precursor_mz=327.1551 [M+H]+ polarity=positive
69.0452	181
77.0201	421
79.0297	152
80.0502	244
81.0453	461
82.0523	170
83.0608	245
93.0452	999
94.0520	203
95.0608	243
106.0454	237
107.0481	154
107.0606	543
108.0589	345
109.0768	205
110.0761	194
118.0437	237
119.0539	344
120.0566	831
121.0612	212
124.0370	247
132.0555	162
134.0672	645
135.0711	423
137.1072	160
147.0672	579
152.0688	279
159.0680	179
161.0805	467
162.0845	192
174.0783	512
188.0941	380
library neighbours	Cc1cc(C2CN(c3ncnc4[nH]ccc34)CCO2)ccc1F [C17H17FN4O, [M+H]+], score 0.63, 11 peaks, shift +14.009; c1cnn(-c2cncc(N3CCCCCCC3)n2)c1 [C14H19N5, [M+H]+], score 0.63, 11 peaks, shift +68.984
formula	C14H17F3N6
fragments	147.0672 C7H7N4+, 134.0672 C5H8F2N2+, 120.0566 C6H6N3+
smiles	CC(N1CCN(c2cncc(-n3cccn3)n2)CC1)C(F)(F)F
name	2-(1H-pyrazol-1-yl)-6-[4-(1,1,1-trifluoropropan-2-yl)piperazin-1-yl]pyrazine
instrument	Bruker timsTOF Pro 2
collision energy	60 eV
ccs	176.2
